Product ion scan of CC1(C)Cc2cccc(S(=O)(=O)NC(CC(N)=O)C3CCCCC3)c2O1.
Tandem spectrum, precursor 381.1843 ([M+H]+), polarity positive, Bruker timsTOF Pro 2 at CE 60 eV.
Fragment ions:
**large (>30%)** 91.055 [C7H7+] 95.087 [C7H11+] 119.086 [C9H11+]
**medium (5-30%)** 117.071 [C9H9+] 131.050 [C9H7O+] 132.058 [C9H8O+] 146.073 [C10H10O+] 147.081 [C10H11O+]
CCS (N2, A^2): 187.1
